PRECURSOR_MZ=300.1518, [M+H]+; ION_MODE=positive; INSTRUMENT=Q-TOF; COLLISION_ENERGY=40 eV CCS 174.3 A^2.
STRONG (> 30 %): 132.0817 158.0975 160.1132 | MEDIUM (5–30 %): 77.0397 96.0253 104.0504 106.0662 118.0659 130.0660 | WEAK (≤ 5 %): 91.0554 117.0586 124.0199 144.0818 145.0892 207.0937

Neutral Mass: 299.1434
Precursor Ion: C17H19FN3O+
Formula: C17H18FN3O
Rdbe: 10
Groups: amide, aniline nitrogen, benzene ring, pyridine, piperidine, aryl fluoride
Smiles: O=C(NC1CCCN(c2ccccc2)C1)c1ccc(F)cn1
